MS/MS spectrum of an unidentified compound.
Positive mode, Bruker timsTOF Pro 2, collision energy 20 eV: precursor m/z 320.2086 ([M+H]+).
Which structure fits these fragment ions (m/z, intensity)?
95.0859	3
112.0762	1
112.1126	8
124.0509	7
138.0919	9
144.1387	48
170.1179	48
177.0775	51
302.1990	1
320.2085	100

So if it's [M+H]+, the molecule itself is 320.2086 - 1.0073 = 319.2013 Da.
For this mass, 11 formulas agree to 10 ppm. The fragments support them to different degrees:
C16H25N5O2 +1.6 ppm, 100%
C14H30N3O3P -3.6 ppm, 96%
C15H29NO6 +5.8 ppm, 91%
C16H25N5O2 is favoured by the fragmentation data (+1.6 ppm; RDBE 7).
Taking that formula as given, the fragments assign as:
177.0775 C8H9N4O+, loss of C8H17NO
170.1179 C9H16NO2+, loss of C7H10N4
144.1387 C8H18NO+, loss of C8H8N4O
138.0919 C8H12NO+, loss of C8H14N4O
124.0509 C5H6N3O+, loss of C11H20N2O
112.1126 C7H14N+, loss of C9H12N4O2
95.0859 C7H11+, loss of C9H15N5O2
Substructure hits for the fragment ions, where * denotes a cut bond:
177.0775 *C(=O)Nc1cc(C)n(CCC#N)n1
170.1179 *C(=O)N1CCC(CCOC)CC1
144.1387 *N1CCC(CCOC)CC1
138.0919 *CCC1CCN(C(*)=O)CC1
ID: COCCC1CCN(C(=O)Nc2cc(C)n(CCC#N)n2)CC1  FORMULA: C16H25N5O2
